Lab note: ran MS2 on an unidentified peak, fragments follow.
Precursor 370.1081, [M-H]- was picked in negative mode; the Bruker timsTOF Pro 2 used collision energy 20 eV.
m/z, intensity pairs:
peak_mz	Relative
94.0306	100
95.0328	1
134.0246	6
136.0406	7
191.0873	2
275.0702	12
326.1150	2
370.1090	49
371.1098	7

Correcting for [M-H]-, the parent compound comes out at 370.1081 + 1.0073 = 371.1154 Da.
Taking C15H21N3O6S from the 106 candidates at 10 ppm (+0.7 ppm error, RDBE 7).
Annotated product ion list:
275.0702 C10H15N2O5S-, loss of C5H5NO
136.0406 C7H6NO2-, loss of C8H14N2O4S
134.0246 C7H4NO2-, loss of C8H16N2O4S
94.0306 C5H4NO-, loss of C10H16N2O5S
Which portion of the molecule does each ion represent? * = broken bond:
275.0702 *CC(=O)N(CC(=O)O)C1CCN(S(C)(=O)=O)CC1
136.0406 *C(=O)COc1cccnc1
134.0246 *C(=O)COc1cccnc1
94.0306 *Oc1cccnc1
Spectrum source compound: CS(=O)(=O)N1CCC(N(CC(=O)O)C(=O)COc2cccnc2)CC1, C15H21N3O6S.
